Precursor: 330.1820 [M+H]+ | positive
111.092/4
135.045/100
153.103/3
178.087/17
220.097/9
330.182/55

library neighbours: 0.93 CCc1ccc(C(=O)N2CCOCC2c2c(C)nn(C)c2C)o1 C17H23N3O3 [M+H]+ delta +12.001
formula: C18H23N3O3
fragments: 220.097 C12H14NO3+, 178.087 C10H12NO2+, 135.045 C8H7O2+
groups: amide, methoxy, benzene ring, morpholine, pyrazole
smiles: COc1ccccc1C(=O)N1CCOCC1c1c(C)nn(C)c1C
instrument: Bruker timsTOF Pro 2
collision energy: 20 eV
ccs: 178.8
